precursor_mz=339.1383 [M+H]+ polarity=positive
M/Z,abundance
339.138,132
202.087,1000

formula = C16H22N2O4S
smiles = CCS(=O)(=O)CCNC(=O)c1ccc(N2CCCCC2=O)cc1
instrument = Bruker timsTOF Pro 2
collision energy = 20 eV
ccs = 184.8
